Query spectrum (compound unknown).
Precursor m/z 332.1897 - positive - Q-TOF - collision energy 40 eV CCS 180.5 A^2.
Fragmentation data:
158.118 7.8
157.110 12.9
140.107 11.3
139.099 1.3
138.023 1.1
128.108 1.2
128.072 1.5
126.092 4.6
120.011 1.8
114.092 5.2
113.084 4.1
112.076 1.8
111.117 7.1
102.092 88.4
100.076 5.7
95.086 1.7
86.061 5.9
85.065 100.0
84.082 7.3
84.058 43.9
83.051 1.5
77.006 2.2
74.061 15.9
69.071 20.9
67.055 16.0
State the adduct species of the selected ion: [M+H]+
Q: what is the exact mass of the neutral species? 331.1817
Formula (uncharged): C16H29NO4S
Structural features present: amide
Best-matching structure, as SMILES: C1CC(C)(C)CCC1S(=O)(=O)C(C)C(=O)NCC1CCCO1
